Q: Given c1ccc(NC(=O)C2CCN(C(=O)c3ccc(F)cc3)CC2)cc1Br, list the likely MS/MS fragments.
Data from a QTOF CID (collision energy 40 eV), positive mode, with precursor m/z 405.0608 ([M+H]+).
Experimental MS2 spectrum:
95.0297 11 C6H4F+
123.0248 100 C7H4FO+
206.0979 7 C12H13FNO+
CCS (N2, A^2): 189.2
